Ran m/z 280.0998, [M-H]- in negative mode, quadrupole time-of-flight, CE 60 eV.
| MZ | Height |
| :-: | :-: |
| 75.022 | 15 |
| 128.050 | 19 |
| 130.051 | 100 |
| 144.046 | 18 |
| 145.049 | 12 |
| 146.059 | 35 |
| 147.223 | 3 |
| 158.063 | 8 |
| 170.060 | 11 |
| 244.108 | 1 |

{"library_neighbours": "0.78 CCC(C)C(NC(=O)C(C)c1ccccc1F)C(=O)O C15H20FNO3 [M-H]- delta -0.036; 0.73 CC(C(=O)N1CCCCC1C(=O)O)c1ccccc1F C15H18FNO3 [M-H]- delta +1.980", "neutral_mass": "281.1063", "formula": "C14H16FNO4", "rdbe": "7", "groups": "carboxylic acid, amide, benzene ring, morpholine, aryl fluoride", "smiles": "O=C(O)C1CN(C(=O)CCc2ccccc2F)CCO1"}
